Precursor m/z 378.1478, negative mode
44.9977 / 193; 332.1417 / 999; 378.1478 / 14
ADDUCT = [M+HCOO]-
FORMULA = C17H20FN3O3
FRAGMENTS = 332.1417 C17H19FN3O3-
SMILES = Cc1noc(C2CC(O)C(CNC(=O)Cc3ccc(F)cc3)C2)n1
INSTRUMENT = Orbitrap ID-X
COLLISION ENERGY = NCE 15
